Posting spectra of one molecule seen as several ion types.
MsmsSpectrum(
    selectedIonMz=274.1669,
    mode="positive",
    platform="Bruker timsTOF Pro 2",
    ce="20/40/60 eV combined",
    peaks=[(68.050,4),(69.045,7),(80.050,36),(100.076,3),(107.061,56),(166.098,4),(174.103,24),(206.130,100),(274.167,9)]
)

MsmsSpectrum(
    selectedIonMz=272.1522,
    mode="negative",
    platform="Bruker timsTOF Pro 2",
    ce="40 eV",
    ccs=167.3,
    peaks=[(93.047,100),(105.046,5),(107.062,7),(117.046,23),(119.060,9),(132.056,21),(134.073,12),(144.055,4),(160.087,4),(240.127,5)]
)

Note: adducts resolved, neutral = 273.1596 from 274.1669 as [M+H]+, 273.1595 from 272.1522 as [M-H]-.
1. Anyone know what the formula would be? C14H19N5O
2. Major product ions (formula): from the [M+H]+ precursor, 206.130 C11H16N3O+; 174.103 C10H12N3+; 107.061 C6H7N2+; 80.050 C5H6N+; 69.045 C3H5N2+
3. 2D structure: COC1CC(c2ncc[nH]2)N(Cc2cnc(C)nc2)C1
4. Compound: 5-{[(4R)-2-(1H-imidazol-2-yl)-4-methoxypyrrolidin-1-yl]methyl}-2-methylpyrimidine
